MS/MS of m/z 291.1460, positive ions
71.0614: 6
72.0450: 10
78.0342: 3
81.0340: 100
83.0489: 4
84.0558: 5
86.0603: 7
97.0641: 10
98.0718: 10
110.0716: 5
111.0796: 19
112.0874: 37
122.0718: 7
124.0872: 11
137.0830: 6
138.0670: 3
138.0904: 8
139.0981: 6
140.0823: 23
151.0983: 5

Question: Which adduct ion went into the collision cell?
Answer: [M+H]+
Question: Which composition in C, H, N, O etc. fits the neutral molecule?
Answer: C14H18N4O3
Question: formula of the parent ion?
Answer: C14H19N4O3+
Question: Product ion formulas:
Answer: 140.0823 C6H10N3O+, 138.0904 C8H12NO+, 124.0872 C6H10N3+, 112.0874 C5H10N3+, 98.0718 C4H8N3+, 86.0603 C4H8NO+, 81.0340 C5H5O+, 72.0450 C3H6NO+
Question: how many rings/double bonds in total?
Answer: 8
Question: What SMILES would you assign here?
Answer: CCc1n[nH]c(C2CN(C(=O)Cc3ccoc3)CCO2)n1
Question: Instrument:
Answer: Bruker timsTOF Pro 2
Question: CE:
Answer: 60 eV
Question: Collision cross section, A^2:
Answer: 162.7
